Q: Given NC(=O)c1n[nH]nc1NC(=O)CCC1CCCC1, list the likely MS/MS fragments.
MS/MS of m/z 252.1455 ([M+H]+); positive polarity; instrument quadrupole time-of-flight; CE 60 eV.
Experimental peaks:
<5%: 105.072 / 107.086 / 92.064. 5-30%: 81.071. >30%: 79.055 / 111.031 / 77.040 / 91.055.
Collision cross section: 162.7
